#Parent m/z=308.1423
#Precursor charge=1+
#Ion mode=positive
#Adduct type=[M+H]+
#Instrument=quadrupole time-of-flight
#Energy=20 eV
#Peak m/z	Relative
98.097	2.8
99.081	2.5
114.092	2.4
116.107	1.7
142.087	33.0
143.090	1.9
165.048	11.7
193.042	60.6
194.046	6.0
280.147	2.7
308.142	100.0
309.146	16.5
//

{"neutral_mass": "307.1339", "precursor_ion": "C17H23ClNO2+", "fragments": "193.042 C11H10ClO+; 165.048 C10H10Cl+; 142.087 C7H12NO2+", "formula": "C17H22ClNO2", "rdbe": "7", "groups": "amide, alcohol, benzene ring, piperidine, aryl chloride", "smiles": "O=C(N1CCC(CO)CC1)C1(Cc2cccc(Cl)c2)CC1", "name": "(1-{1-[(3-chlorophenyl)methyl]cyclopropanecarbonyl}piperidin-4-yl)methanol"}
